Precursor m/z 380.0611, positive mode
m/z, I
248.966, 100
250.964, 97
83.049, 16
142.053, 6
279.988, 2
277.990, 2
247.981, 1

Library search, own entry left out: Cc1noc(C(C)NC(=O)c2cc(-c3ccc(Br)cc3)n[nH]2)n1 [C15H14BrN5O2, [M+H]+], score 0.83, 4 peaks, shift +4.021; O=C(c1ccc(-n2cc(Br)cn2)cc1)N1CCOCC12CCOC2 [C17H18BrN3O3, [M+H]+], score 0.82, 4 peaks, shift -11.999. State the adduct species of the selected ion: [M+H]+. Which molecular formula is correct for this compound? C16H18BrN3O3. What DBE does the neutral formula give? 9. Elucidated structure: c1(-n2ccc(C(=O)NCC(CC)C(=O)OC)n2)ccc(Br)cc1. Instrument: Bruker timsTOF Pro 2. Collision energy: 40 eV. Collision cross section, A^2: 185.3.
